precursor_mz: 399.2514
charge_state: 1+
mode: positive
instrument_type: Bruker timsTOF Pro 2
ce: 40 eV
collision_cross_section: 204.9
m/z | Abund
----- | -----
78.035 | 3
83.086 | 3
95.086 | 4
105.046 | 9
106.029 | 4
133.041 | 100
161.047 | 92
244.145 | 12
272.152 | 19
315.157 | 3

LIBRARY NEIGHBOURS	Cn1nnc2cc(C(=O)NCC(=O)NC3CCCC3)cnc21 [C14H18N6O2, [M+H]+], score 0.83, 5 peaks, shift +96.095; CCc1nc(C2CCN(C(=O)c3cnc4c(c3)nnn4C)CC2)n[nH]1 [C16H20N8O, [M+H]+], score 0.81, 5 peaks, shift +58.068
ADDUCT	[M+H]+
NEUTRAL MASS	398.2430
CANDIDATE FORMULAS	C17H38N2O6S (-2.3 ppm), C12H32FN10O2P (+2.5 ppm), C21H30N6O2 (+2.8 ppm), C13H34N8O4S (+4.4 ppm); 55 CHNOPSFCl formulas within 10 ppm
FORMULA	C21H30N6O2
FRAGMENTS	272.152 C14H18N5O+, 161.047 C7H5N4O+, 95.086 C7H11+
SMILES	C=C(C)C(C)(C)C(=O)NC1CCCCCN(C(=O)c2cnc3c(c2)nnn3C)C1
NAME	2,2,3-trimethyl-N-(1-{3-methyl-3H-[1,2,3]triazolo[4,5-b]pyridine-6-carbonyl}azocan-3-yl)but-3-enamide
